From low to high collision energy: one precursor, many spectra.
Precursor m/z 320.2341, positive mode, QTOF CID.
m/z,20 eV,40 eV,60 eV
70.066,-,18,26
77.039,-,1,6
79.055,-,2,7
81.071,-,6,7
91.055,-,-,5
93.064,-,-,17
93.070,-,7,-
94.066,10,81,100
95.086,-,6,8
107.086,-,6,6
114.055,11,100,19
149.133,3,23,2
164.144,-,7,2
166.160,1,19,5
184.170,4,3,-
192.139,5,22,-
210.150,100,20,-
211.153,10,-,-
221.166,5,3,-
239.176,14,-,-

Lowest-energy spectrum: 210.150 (C12H20NO2+) on top. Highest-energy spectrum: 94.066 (C6H8N+) on top.
ADDUCT: [M+H]+
FRAGMENTS: 239.176 C13H23N2O2+; 210.150 C12H20NO2+; 192.139 C12H18NO+; 166.160 C11H20N+; 149.133 C11H17+; 94.066 C6H8N+; 70.066 C4H8N+
FORMULA: C18H29N3O2
NAME: 2-(2-hydroxy-5-methylcyclohexyl)-N-[(1-methyl-1H-pyrrol-2-yl)methyl]pyrrolidine-1-carboxamide
SMILES: CC1CCC(O)C(C2CCCN2C(=O)NCc2cccn2C)C1
